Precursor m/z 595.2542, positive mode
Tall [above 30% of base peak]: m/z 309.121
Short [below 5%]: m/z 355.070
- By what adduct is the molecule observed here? [2M+Na]+
- What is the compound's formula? C16H18N2O3
- Instrument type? Bruker timsTOF Pro 2
- Energy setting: 40 eV
- Collision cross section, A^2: 231.2
